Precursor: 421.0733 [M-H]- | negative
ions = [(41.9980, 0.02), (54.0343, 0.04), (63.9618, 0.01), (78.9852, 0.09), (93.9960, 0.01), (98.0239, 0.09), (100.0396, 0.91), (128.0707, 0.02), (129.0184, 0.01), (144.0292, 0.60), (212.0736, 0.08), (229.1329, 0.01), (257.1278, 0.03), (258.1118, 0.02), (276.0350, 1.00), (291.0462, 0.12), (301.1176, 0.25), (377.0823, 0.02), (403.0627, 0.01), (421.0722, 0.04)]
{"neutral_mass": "422.0818", "formula": "C15H22N2O8S2", "fragments": "291.0462 C10H15N2O4S2-; 144.0292 C5H6NO4-; 100.0396 C4H6NO2-", "smiles": "Cc1ccc(S(=O)(=O)NC(CCC(=O)O)C(=O)O)c(C)c1N(C)S(C)(=O)=O", "instrument": "Orbitrap ID-X", "collision_energy": "30% (normalized)"}
